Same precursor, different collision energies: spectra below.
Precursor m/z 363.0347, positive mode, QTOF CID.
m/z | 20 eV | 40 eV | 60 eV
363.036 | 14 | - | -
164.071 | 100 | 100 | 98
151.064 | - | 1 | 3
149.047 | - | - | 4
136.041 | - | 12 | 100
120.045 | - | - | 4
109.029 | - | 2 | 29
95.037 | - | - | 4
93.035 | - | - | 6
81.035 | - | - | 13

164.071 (C9H10NO2+) dominates at low energy and 136.041 (C7H6NO2+) at high energy.
Ionization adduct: [M+H]+. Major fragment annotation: 164.071 C9H10NO2+, 136.041 C7H6NO2+, 109.029 C6H5O2+, 81.035 C5H5O+. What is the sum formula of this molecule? C16H15BrN2O3. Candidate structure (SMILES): c1cc(NC(=O)CNc2cccc3c2OCCO3)ccc1Br.
